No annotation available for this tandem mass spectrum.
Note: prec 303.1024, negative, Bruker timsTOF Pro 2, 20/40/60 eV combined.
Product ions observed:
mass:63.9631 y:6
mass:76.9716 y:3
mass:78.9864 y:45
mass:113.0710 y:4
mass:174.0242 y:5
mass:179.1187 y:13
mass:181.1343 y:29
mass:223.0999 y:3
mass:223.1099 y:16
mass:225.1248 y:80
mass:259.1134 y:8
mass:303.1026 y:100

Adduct [M-H]- -> M = 303.1024 + 1.0073 = 304.1097 Da
The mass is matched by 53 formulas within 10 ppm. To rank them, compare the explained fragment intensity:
C12H20N2O5S +1.3 ppm, 100%
C9H21FN2O6S -2.5 ppm, 100%
C10H17FN6O2S -6.9 ppm, 100%
Coverage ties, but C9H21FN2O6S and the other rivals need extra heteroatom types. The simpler C12H20N2O5S is right (+1.3 ppm; RDBE 4).
Going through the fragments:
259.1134 C11H19N2O3S-, loss of carbon dioxide (CO2)
225.1248 C11H17N2O3-, loss of CH2O2S
223.1099 C11H15N2O3-, loss of CH4O2S
181.1343 C10H17N2O-, loss of C2H2O4S
179.1187 C10H15N2O-, loss of C2H4O4S
78.9864 CH3O2S-, loss of C11H16N2O3
63.9631 O2S-, loss of C12H19N2O3
Substructure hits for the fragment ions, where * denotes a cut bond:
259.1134 *C1CCCN(C(=O)C2CCCN2S(C)(=O)=O)C1
225.1248 *N1CCCC1C(=O)N1CCCC(C(=O)O)C1
223.1099 *N1CCCC1C(=O)N1CCCC(C(=O)O)C1
181.1343 *C1CCCN(C(=O)C2CCCN2*)C1
Output: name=1-(1-methanesulfonylpyrrolidine-2-carbonyl)piperidine-3-carboxylic acid; formula=C12H20N2O5S; smiles=CS(=O)(=O)N1CCCC1C(=O)N1CCCC(C(=O)O)C1
